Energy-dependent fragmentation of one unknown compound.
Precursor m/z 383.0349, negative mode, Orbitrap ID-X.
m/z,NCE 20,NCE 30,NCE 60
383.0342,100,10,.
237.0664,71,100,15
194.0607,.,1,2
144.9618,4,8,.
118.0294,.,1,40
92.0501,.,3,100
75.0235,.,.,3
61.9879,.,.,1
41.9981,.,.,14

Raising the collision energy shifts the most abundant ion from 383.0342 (C20H13Cl2N2O2-) to 92.0501 (C6H6N-).
Anyone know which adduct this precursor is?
[M-H]-
Which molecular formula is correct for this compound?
C20H14Cl2N2O2
Any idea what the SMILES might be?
O=C(Nc1ccccc1)c1ccc(NC(=O)c2ccc(Cl)cc2Cl)cc1
